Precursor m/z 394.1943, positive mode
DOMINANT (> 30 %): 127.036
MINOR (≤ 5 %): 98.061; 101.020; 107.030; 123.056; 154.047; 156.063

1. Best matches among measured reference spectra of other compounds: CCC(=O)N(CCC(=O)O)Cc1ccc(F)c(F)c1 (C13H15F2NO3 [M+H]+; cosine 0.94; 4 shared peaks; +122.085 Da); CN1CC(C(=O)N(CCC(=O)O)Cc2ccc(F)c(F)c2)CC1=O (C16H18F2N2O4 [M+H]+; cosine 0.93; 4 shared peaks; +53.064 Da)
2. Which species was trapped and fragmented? [M+H]+
3. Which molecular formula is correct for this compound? C20H25F2N3O3
4. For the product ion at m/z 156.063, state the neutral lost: C12H18N2O3
5. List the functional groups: methoxy, tertiary amine, benzene ring, piperidine, aryl fluoride
6. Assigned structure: COC1(c2nc(C3CCOCC3)no2)CCN(Cc2cc(F)ccc2F)CC1
7. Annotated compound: 1-[(2,5-difluorophenyl)methyl]-4-methoxy-4-[3-(oxan-4-yl)-1,2,4-oxadiazol-5-yl]piperidine
8. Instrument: Bruker timsTOF Pro 2
9. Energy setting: 60 eV
10. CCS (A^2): 198.4
